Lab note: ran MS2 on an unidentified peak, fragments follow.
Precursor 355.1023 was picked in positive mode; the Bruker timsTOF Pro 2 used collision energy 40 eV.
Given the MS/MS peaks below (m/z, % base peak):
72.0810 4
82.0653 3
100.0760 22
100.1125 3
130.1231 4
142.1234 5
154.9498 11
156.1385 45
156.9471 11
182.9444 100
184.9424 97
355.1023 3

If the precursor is [M+H]+, then M = 355.1023 - 1.0073 = 354.0950 Da.
The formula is C16H23BrN2O2 (+2.1 ppm, RDBE 6).
Key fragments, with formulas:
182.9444 C7H4BrO+, loss of C9H20N2O
156.1385 C9H18NO+, loss of C7H6BrNO
154.9498 C6H4Br+, loss of C10H20N2O2
142.1234 C8H16NO+, loss of C8H8BrNO
100.0760 C5H10NO+, loss of C11H14BrNO; methylene-morpholinium
Answer: 4-bromo-N-{[4-(2-methylpropyl)morpholin-2-yl]methyl}benzamide; C16H23BrN2O2; C1COC(CNC(=O)c2ccc(Br)cc2)CN1CC(C)C
